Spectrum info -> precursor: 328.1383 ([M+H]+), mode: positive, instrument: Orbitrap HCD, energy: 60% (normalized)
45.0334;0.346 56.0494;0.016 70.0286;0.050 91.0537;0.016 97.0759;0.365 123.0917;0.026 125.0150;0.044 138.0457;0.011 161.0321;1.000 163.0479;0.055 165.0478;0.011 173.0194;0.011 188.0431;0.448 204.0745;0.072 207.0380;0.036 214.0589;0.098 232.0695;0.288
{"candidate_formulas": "C14H16F3N5O (+1.0 ppm), C13H23F2NO4S (-1.7 ppm), C16H22FNO3S (+1.8 ppm), C12H21F3N3O2P (-4.0 ppm), C10H23FN5O2PS (+4.9 ppm); 20 CHNOPSFCl formulas within 5 ppm", "formula": "C14H16F3N5O", "smiles": "Cc1cc(C)n(CCNC(=O)c2cc(C(F)(F)F)nc(C)n2)n1"}
